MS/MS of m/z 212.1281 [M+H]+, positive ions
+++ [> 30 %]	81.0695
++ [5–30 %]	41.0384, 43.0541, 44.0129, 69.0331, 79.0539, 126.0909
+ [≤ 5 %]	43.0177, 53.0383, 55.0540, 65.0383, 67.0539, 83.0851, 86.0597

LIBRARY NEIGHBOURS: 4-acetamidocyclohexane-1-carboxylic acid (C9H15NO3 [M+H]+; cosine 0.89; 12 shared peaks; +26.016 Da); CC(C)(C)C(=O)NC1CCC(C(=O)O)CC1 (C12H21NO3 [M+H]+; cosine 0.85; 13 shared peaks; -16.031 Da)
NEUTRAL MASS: 211.1208
CANDIDATE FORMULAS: C11H17NO3 (-0.1 ppm), C9H19F2NS (+0.9 ppm), C6H18ClN5O (+4.0 ppm), C5H18N5O2P (+4.8 ppm)
FORMULA: C11H17NO3
SMILES: O=C(O)C1CCC(NC(=O)C2CC2)CC1
INSTRUMENT: Orbitrap ID-X
COLLISION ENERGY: NCE 60
